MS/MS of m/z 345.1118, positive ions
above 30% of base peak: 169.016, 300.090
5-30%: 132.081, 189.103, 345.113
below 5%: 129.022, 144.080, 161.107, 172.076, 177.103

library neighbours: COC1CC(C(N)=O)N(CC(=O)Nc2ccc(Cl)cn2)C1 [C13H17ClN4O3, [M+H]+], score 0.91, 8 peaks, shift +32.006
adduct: [M+H]+
neutral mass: 344.1040
formula: C17H17ClN4O2
fragments: 300.090 C16H15ClN3O+; 189.103 C11H13N2O+; 172.076 C11H10NO+; 169.016 C7H6ClN2O+; 132.081 C9H10N+
neutral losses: CH3NO (formamide (or NH3 + CO)) to 300.090
groups: amide; tertiary amine; benzene ring; pyridine; aryl chloride
smiles: NC(=O)C1Cc2ccccc2CN1CC(=O)Nc1ccc(Cl)cn1
instrument: Bruker timsTOF Pro 2
collision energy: 20 eV
ccs: 178.7
